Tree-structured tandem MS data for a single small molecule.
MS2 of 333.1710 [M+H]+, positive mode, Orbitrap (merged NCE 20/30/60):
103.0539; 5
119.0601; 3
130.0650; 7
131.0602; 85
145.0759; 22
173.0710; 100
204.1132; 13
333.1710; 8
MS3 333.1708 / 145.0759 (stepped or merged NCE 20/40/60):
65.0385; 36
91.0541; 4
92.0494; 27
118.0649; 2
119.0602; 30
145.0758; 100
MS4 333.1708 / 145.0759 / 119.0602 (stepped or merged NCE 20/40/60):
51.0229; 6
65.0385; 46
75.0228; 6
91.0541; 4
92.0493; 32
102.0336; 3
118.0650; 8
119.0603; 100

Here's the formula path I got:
C20H21N4O+, minus C11H12N2O gives C9H9N2+, minus C2H2 gives C7H7N2+
Q: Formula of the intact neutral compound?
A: C20H20N4O
Q: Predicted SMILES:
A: CC(c1cccc(C#N)c1)N(C)C(=O)CCc1[nH]nc2ccccc12
